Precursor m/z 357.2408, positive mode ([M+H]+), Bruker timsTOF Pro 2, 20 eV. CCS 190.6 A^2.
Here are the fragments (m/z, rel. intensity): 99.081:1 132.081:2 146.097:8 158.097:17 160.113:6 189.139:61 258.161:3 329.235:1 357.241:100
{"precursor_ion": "C19H29N6O+", "formula": "C19H28N6O", "groups": "secondary amine, tertiary amine, benzene ring, pyrrolidine", "name": "1-methyl-N-({1-[(oxan-4-yl)methyl]-1H-1,2,3,4-tetrazol-5-yl}methyl)-2-phenylpyrrolidin-3-amine", "smiles": "CN1CCC(NCc2nnnn2CC2CCOCC2)C1c1ccccc1"}
